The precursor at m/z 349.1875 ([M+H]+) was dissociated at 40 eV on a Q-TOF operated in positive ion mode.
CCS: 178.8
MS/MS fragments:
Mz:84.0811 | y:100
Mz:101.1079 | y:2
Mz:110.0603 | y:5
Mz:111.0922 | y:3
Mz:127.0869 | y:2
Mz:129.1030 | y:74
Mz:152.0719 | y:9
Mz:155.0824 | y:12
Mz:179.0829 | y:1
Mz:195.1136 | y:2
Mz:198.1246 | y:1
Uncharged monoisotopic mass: 348.1798. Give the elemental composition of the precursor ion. C17H25N4O4+. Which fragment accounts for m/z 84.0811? C5H10N+. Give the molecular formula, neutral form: C17H24N4O4. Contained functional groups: amide, lactam, urea, benzene ring. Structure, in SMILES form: CC(=O)Nc1cccc(OCCNC(=O)NC2CCCCNC2=O)c1.
